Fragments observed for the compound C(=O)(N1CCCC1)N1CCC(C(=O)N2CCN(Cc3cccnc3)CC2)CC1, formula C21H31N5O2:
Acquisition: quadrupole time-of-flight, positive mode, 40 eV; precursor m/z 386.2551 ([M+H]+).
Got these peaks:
(94.0655,94) / (98.0604,32) / (110.0600,9) / (178.1342,18) / (204.1130,16) / (222.1243,100) / (271.1914,12) / (315.1822,95)
